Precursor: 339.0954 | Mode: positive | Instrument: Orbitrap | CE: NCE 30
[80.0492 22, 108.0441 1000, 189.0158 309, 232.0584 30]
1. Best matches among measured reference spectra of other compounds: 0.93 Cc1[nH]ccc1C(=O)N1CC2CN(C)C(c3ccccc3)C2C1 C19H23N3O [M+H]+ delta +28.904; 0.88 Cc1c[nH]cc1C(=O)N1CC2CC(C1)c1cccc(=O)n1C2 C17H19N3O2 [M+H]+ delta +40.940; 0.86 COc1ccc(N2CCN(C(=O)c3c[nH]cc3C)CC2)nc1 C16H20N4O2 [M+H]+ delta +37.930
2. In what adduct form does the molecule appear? [M+H]+
3. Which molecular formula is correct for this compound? C16H13F3N2O3
4. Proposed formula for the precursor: C16H14F3N2O3+
5. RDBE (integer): 10
6. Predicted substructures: amide, benzene ring, pyridine, trifluoromethyl
7. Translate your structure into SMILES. O=C(c1ccc(OC(F)(F)F)cc1)N1CCOc2ncccc2C1
